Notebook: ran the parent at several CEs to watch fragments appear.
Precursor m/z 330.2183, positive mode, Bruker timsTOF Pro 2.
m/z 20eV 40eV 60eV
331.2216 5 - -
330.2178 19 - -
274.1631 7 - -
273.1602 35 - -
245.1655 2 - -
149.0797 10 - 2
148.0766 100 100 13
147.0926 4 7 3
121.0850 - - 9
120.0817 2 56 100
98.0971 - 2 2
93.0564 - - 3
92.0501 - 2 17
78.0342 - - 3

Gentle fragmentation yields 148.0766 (C9H10NO+) as the main ion, while stronger fragmentation makes 120.0817 (C8H10N+) the main ion.
ADDUCT	[M+H]+
FORMULA	C19H27N3O2
SMILES	C=CCNC(=O)C1(NC(=O)CCCc2ccccn2)CCCCC1
